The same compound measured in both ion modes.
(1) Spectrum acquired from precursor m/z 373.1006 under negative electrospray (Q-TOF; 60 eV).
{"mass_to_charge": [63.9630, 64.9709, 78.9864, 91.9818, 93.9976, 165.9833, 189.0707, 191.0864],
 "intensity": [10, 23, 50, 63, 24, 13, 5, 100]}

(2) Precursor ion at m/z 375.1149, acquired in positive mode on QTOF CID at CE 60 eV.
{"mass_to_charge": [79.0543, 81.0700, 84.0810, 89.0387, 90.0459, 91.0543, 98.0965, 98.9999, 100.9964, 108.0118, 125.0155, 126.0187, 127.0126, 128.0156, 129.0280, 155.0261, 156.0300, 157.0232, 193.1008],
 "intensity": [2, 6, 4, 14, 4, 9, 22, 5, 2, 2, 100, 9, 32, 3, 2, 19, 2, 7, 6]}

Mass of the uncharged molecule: 374.1079 from 373.1006 as [M-H]-, 374.1076 from 375.1149 as [M+H]+.
Molecular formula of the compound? C16H23ClN2O4S. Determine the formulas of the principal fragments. from the [M-H]- precursor, 165.9833 C8H3ClO2-; 93.9976 CH4NO2S-; 91.9818 CH2NO2S-; 78.9864 CH3O2S-; 64.9709 HO2S-. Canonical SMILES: COc1ccc(Cl)cc1CC(=O)N1CCCCC1CNS(C)(=O)=O. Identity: N-({1-[2-(5-chloro-2-methoxyphenyl)acetyl]piperidin-2-yl}methyl)methanesulfonamide.
